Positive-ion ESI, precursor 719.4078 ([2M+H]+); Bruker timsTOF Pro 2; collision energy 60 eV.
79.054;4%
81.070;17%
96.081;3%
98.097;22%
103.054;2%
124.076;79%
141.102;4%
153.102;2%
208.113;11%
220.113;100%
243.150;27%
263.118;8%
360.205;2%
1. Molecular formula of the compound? C23H25N3O
2. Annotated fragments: 243.150 C15H19N2O+; 220.113 C16H14N+; 124.076 C7H10NO+; 98.097 C6H12N+; 81.070 C6H9+
3. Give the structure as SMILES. O=C(NCC(c1ccccc1)c1c[nH]c2ccccc12)N1CCC2(CC2)C1
